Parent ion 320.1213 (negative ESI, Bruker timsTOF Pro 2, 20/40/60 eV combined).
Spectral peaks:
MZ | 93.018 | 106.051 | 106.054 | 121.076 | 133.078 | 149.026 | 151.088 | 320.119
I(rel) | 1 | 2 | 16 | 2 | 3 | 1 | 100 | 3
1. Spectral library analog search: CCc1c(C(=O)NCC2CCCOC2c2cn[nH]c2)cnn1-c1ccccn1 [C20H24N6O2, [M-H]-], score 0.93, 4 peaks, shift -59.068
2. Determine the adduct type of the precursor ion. [M-H]-
3. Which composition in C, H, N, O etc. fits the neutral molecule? C16H17F2N3O2
4. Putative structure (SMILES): O=C(NCc1cc(F)ccc1F)C1CCCOC1c1cn[nH]c1
